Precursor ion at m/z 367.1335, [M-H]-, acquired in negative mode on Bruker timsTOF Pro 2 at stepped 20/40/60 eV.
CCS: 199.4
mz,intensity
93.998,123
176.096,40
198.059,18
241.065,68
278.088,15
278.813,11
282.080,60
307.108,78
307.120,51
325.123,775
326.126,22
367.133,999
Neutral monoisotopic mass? 368.1406. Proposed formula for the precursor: C17H23N2O5S-. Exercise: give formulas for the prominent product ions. 325.123 C15H21N2O4S-; 282.080 C13H16NO4S-; 241.065 C10H13N2O3S-; 93.998 CH4NO2S-. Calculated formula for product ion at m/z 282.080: C13H16NO4S-. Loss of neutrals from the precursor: C2H2O (ketene) to 325.123. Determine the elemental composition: C17H24N2O5S. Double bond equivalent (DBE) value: 7. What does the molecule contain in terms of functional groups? ester; amide; sulfonamide; benzene ring; piperidine. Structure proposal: CNS(=O)(=O)c1cc(C(=O)N2CCC(OC(C)=O)CC2)cc(C)c1C.
